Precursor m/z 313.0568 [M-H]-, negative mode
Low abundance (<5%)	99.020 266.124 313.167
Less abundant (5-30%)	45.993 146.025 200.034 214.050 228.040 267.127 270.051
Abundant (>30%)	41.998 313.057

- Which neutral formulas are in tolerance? C9H11ClN8O3 (-0.6 ppm), C10H14F3N2O4P (-0.8 ppm), C12H12F2N4O2S (-2.6 ppm), C14H10N4O5 (-3.3 ppm); 33 CHNOPSFCl formulas within 5 ppm
- Empirical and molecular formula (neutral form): C14H10N4O5
- Which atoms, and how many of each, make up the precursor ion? C14H9N4O5-
- So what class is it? Organoheterocyclic compounds > Azolidines > Imidazolidines
- Functional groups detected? imide; nitro; urea; benzene ring; furan
- What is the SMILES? O=C1CN(N=Cc2ccc(-c3ccc([N+](=O)[O-])cc3)o2)C(=O)N1
- Common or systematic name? dantrolene
- MS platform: Orbitrap ID-X
- Collision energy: NCE 20/30/60 merged
